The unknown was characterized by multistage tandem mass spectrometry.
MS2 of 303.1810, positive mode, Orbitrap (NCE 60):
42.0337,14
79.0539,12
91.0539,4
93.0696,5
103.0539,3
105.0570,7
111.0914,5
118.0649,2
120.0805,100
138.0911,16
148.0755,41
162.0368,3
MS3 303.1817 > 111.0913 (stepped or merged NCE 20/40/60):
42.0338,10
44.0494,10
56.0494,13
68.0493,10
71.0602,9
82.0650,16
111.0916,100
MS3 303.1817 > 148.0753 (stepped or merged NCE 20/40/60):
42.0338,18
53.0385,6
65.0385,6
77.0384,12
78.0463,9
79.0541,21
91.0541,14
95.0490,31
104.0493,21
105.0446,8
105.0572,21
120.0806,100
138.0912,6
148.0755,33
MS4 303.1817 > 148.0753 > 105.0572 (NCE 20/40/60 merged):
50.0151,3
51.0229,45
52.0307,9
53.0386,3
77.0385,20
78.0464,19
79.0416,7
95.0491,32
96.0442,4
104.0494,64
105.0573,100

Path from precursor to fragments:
C16H23N4O2+ -(C10H12N2O2)-> C6H11N2+
C16H23N4O2+ -(C7H13N3O)-> C9H10NO+ -(C2H3O)-> C7H7N+
Adduct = [M+H]+
Formula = C16H22N4O2
Smiles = CN(C)c1cccc(C(=O)N2CC(N3CCNC(=O)C3)C2)c1
